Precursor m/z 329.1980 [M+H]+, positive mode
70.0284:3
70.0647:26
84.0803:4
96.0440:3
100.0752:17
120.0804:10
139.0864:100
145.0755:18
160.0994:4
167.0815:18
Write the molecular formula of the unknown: C18H24N4O2
Candidate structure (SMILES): O=C1C2CCCN2C(=O)N1CCN1CCN(c2ccccc2)CC1
Instrument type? Orbitrap ID-X
Collision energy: 60% (normalized)
